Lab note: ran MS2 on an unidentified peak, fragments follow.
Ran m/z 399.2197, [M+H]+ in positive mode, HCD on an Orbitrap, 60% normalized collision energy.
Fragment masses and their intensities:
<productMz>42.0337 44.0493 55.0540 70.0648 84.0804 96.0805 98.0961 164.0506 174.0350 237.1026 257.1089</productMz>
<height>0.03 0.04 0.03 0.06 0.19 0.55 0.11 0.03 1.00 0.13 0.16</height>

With [M+H]+ as the ion type, we get M = 399.2197 - 1.0073 = 398.2124.
With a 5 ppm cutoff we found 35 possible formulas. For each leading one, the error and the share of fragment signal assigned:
C23H31N2O2P +0.3 ppm, 99%
C22H27FN4O2 +1.6 ppm, 100%
C14H34N6O3S2 -2.4 ppm, 100%
Although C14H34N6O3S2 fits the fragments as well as C22H27FN4O2 does, the formula is C22H27FN4O2 (+1.6 ppm, RDBE 11).
Reading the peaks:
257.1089 C15H14FN2O+, loss of C7H14N2O
237.1026 C15H13N2O+, loss of C7H15FN2O
174.0350 C10H5FNO+, loss of C12H23N3O
98.0961 C6H12N+, loss of C16H16FN3O2
96.0805 C6H10N+, loss of C16H18FN3O2
84.0804 C5H10N+, loss of C17H18FN3O2; tetrahydropyridinium (piperidine type)
70.0648 C4H8N+, loss of C18H20FN3O2; pyrrolinium (proline/pyrrolidine immonium)
Fragment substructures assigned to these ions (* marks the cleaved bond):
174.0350 *C(=O)c1cc2cccnc2cc1F
98.0961 *CN1CCC(*)CC1
96.0805 *CN1CCC(*)CC1
84.0804 *C1CCN(*)CC1
So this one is 7-fluoro-N-methyl-N-{1-[2-oxo-2-(pyrrolidin-1-yl)ethyl]piperidin-4-yl}quinoline-6-carboxamide, C22H27FN4O2, with SMILES c1cnc2cc(F)c(C(=O)N(C)C3CCN(CC(=O)N4CCCC4)CC3)cc2c1.
